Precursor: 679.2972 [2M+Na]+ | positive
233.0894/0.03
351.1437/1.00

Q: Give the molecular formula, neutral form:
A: C17H20N4O3
Q: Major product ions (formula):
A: 351.1437 C17H20N4NaO3+
Q: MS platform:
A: Bruker timsTOF Pro 2
Q: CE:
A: 40 eV
Q: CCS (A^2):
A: 233.1
